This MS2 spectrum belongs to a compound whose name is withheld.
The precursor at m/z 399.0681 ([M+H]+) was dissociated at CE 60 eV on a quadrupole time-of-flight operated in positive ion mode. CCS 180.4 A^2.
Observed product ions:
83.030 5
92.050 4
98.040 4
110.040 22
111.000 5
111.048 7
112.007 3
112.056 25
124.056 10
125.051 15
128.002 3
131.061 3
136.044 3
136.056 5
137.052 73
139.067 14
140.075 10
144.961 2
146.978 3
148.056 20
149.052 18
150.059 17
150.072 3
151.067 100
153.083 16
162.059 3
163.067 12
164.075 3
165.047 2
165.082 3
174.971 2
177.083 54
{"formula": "C18H17Cl2FN2O3", "smiles": "O=C1CCN(CC(O)COc2c(Cl)cccc2Cl)c2ccc(F)cc2N1", "name": "5-[3-(2,6-dichlorophenoxy)-2-hydroxypropyl]-8-fluoro-2,3,4,5-tetrahydro-1H-1,5-benzodiazepin-2-one"}
